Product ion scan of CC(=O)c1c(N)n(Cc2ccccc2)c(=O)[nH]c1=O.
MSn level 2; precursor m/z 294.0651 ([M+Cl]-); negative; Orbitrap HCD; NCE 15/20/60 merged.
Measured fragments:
mz,intensity,formula
41.9981,4,CNO-
82.0292,47,
125.0350,20,C5H5N2O2-
197.0708,6,
258.0884,100,C13H12N3O3-
